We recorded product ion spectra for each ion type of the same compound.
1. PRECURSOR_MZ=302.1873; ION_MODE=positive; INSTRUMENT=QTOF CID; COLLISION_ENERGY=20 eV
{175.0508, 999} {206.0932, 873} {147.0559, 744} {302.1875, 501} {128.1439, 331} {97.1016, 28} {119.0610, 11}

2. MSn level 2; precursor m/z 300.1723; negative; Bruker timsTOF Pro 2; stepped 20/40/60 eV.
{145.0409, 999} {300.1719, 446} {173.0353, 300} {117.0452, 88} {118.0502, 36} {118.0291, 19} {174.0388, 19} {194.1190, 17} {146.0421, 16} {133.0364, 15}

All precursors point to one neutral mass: 301.1800 from 302.1873 as [M+H]+; 301.1796 from 300.1723 as [M-H]-.
{"formula": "C17H23N3O2", "fragments": "from the [M+H]+ precursor, 206.0932 C10H12N3O2+; 175.0508 C9H7N2O2+; 147.0559 C8H7N2O+; 128.1439 C8H18N+", "smiles": "CC1CCC(N(C)C(=O)Cn2c(=O)[nH]c3ccccc32)CC1"}
